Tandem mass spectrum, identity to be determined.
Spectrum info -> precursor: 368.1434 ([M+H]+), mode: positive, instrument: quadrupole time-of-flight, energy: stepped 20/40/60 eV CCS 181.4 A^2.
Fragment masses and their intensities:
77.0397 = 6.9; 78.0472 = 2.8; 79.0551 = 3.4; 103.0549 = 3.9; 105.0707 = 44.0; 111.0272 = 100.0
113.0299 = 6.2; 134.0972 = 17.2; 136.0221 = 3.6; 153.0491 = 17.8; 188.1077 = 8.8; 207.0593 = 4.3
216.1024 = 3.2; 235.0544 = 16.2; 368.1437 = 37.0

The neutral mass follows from [M+H]+ as 368.1434 - 1.0073 = 367.1361 Da.
Formula: C20H21N3O2S, +1.8 ppm, RDBE 12 (one of 86 candidates at 10 ppm).
Breaking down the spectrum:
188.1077 C12H14NO+, loss of C8H8N2OS
153.0491 C7H9N2S+, loss of C13H13NO2
134.0972 C9H12N+, loss of C11H10N2O2S
111.0272 C6H7S+, loss of C14H15N3O2
105.0707 C8H9+, loss of C12H13N3O2S
Explained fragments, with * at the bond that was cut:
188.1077 *C1CC(=O)N(CCc2ccccc2)C1
134.0972 *CN(*)CCc1ccccc1
111.0272 *Cc1ccc(C)s1
105.0707 *CCc1ccccc1
Output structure Cc1ccc(Cc2noc(C3CC(=O)N(CCc4ccccc4)C3)n2)s1, formula C20H21N3O2S.
